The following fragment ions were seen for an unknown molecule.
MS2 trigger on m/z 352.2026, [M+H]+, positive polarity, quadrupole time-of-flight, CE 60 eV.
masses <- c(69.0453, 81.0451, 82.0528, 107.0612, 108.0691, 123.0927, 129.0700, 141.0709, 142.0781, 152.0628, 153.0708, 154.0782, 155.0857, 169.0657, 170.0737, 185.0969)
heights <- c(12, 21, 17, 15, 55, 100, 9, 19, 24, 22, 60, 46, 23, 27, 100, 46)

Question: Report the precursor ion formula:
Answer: C21H26N3O2+
Question: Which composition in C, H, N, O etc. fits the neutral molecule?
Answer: C21H25N3O2
Question: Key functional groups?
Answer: amide; methoxy; benzene ring; imidazole
Question: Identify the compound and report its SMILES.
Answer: COc1ccc2cc(C(C)C(=O)NC(c3ncc[nH]3)C(C)C)ccc2c1
